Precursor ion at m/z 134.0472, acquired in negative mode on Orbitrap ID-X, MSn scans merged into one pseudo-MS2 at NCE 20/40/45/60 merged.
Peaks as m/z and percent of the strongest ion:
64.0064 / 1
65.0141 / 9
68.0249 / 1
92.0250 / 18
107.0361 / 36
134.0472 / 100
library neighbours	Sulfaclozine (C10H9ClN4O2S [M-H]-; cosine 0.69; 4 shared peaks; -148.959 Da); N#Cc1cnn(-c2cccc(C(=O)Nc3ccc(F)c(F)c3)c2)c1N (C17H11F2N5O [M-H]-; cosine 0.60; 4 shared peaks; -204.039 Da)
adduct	[M-H]-
neutral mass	135.0545
formula	C5H5N5
class	Organoheterocyclic compounds > Imidazopyrimidines > Purines and purine derivatives
np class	Alkaloids > Pseudoalkaloids
groups	imidazole, pyrimidine
name	adenine
smiles	Nc1ncnc2nc[nH]c12
